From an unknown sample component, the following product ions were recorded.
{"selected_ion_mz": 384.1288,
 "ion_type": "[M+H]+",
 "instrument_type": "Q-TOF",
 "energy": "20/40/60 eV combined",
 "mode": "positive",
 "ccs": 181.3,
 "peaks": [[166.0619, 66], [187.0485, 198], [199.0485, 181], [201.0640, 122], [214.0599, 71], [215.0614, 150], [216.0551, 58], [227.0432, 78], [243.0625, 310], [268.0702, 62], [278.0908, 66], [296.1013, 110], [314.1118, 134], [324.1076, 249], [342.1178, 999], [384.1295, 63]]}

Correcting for [M+H]+, the parent compound comes out at 384.1288 - 1.0073 = 383.1215 Da.
Taking C16H16F3N5O3 from the 120 candidates at 10 ppm (+2.6 ppm error, RDBE 10).
Interpreting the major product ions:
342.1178 C14H15F3N5O2+, loss of ketene (C2H2O)
324.1076 C14H13F3N5O+, loss of C2H4O2
227.0432 C10H6F3N2O+, loss of C6H11N3O2
201.0640 C9H8F3N2+, loss of C7H9N3O3
199.0485 C9H6F3N2+, loss of C7H11N3O3
187.0485 C8H6F3N2+, loss of C8H11N3O3
Fragments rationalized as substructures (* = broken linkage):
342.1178 *Nc1ccc(C(F)(F)F)cc1NC(=O)c1cn(C2CCOC2)nn1
The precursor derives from N-[2-acetamido-5-(trifluoromethyl)phenyl]-1-(oxolan-3-yl)-1H-1,2,3-triazole-4-carboxamide (C16H16F3N5O3), SMILES CC(=O)Nc1ccc(C(F)(F)F)cc1NC(=O)c1cn(C2CCOC2)nn1.
